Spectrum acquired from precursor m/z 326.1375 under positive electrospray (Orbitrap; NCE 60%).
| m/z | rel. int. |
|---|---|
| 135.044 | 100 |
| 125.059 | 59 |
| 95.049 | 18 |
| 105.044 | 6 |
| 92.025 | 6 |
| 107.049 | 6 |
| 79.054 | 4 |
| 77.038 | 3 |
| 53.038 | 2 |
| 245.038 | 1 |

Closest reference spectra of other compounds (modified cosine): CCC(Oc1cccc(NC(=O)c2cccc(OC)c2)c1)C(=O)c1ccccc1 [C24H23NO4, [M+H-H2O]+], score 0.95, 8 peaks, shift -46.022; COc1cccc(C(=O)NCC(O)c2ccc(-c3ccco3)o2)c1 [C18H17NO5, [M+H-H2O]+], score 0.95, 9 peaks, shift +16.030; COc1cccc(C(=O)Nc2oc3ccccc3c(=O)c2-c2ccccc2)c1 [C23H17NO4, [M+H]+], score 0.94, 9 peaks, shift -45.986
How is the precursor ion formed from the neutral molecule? [M+H]+
Neutral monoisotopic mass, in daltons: 325.1314
Identify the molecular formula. C19H19NO4
Fragment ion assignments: 135.044 C8H7O2+, 95.049 C6H7O+, 92.025 C6H4O+
Which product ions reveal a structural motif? 135.044 = methylenedioxybenzyl or methoxybenzoyl, 77.038 = phenyl
Structure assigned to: N-[2-(1-benzofuran-2-yl)-2-methoxyethyl]-3-methoxybenzamide
Structure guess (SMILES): COc1cccc(C(=O)NCC(OC)c2cc3ccccc3o2)c1
